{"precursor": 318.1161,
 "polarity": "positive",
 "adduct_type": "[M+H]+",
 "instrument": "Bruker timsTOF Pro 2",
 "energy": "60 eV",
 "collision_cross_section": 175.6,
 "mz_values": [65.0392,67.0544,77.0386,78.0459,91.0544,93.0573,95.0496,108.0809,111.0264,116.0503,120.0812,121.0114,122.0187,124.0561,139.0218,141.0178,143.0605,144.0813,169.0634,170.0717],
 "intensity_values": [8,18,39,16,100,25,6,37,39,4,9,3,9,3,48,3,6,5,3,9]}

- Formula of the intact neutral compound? C17H19NO3S
- Record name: 3-(4-methylbenzenesulfonyl)-N-(2-methylphenyl)propanamide
- SMILES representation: Cc1ccc(S(=O)(=O)CCC(=O)Nc2ccccc2C)cc1
